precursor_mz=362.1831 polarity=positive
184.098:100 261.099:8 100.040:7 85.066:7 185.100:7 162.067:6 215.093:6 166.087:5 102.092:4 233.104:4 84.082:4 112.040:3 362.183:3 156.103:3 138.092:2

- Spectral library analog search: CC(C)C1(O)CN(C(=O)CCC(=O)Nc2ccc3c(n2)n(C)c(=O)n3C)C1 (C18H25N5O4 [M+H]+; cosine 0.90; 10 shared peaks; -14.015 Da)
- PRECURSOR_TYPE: [M+H]+
- Which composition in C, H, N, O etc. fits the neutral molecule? C17H23N5O4
- Which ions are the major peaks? 261.099 C12H13N4O3+; 215.093 C11H11N4O+; 184.098 C9H14NO3+; 166.087 C9H12NO2+; 162.067 C8H8N3O+; 102.092 C5H12NO+; 100.040 C4H6NO2+; 85.066 C5H9O+
- Suggested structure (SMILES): Cn1c(=O)n(C)c2nc(NC(=O)CCC(=O)N3CCCC3CO)ccc21
- Instrument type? Bruker timsTOF Pro 2
- Energy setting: stepped 20/40/60 eV
- CCS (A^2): 190.2
